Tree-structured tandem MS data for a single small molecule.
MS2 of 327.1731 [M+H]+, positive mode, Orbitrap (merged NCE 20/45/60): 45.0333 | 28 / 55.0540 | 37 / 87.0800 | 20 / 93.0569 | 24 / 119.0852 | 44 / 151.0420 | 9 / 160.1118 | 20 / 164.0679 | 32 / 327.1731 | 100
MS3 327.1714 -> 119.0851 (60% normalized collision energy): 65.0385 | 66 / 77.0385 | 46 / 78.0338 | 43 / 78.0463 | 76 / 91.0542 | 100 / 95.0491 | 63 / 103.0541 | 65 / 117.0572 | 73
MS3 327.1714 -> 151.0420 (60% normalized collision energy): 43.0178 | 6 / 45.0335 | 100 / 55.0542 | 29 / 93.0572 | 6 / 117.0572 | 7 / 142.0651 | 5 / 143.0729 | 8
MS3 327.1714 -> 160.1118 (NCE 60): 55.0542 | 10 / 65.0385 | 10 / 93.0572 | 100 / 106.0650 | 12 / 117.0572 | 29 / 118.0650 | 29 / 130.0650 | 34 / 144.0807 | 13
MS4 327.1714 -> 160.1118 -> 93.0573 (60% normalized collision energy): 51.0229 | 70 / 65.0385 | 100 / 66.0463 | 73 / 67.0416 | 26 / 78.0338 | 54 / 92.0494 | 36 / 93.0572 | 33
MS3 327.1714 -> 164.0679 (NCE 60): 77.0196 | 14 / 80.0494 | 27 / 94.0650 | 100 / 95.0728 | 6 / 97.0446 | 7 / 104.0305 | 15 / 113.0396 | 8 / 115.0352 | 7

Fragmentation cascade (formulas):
C16H27N2O3S+ -(C7H16N2O3S)-> C9H11+
C16H27N2O3S+ -(C11H16N2)-> C5H11O3S+
C16H27N2O3S+ -(C5H13NO3S)-> C11H14N+ -(C5H7)-> C6H7N+
So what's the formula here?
C16H26N2O3S
SMILES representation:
O=S(=O)(CC(C)COC)N1CCCC1CCc1ccccn1
